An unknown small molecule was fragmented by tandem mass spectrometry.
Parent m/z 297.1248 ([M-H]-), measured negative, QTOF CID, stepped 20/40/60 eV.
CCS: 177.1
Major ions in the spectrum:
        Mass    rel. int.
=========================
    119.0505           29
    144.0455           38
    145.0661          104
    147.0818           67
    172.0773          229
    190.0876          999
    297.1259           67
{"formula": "C17H18N2O3", "smiles": "c1cc(O)ncc1CNC(=O)c1ccc2c(c1O)CCCC2"}
